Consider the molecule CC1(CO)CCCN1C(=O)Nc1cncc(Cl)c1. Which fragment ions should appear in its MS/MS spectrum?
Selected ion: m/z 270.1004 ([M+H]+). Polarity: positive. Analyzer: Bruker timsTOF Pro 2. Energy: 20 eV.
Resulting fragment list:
strong (>30%): 116.108 [C6H14NO+] 155.001 [C6H4ClN2O+]
medium (5-30%): 270.101 [C12H17ClN3O2+]
weak (<5%): 99.081 [C6H11O+]
CCS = 162.8
